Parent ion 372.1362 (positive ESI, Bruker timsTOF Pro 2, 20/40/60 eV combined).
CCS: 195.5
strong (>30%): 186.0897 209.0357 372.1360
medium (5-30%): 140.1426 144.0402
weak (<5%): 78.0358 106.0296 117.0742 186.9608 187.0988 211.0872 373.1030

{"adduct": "[M+Na]+", "candidate_formulas": "C12H26F2NO6P (+1.1 ppm), C17H23N3O3S (+2.8 ppm), C10H23F3N5O3P (-6.0 ppm); 60 CHNOPSFCl formulas within 10 ppm", "formula": "C17H23N3O3S", "fragments": "209.0357 C7H10N2NaO2S+, 186.0897 C10H13NNaO+, 106.0296 C6H4NO+", "name": "N-(3-tert-butyl-2-hydroxyphenyl)-1-cyclobutyl-1H-pyrazole-4-sulfonamide", "smiles": "CC(C)(C)c1cccc(NS(=O)(=O)c2cnn(C3CCC3)c2)c1O"}
